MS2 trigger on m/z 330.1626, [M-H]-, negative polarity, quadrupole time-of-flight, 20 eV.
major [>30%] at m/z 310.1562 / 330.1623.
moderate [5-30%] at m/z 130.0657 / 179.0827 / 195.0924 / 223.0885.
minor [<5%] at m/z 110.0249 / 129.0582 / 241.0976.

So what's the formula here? C18H22FN3O2. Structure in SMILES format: O=C(C1CC(F)CN1Cc1cccc2cc[nH]c12)N1CCOCC1.
